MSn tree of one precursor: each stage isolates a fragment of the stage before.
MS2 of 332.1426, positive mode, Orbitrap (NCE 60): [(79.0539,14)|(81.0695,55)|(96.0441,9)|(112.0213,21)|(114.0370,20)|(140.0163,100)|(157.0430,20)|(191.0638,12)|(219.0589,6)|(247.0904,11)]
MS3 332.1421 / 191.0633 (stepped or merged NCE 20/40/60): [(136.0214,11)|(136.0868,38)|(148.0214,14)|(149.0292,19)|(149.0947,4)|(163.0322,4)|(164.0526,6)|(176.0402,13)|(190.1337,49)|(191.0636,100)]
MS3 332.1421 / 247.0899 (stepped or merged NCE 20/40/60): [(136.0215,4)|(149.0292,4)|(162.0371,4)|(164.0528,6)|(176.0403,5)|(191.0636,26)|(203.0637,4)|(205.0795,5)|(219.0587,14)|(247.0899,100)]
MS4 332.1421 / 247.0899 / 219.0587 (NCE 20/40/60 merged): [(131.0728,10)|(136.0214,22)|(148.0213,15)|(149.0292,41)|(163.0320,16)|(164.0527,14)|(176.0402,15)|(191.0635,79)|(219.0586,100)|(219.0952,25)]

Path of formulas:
C17H22N3O2S+, minus C7H11NO2 gives C10H11N2S+
Precursor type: [M+H]+
Identify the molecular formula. C17H21N3O2S
Report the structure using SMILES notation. Cc1nc(C)c(C(=O)NC2CCC(Oc3ccccn3)CC2)s1
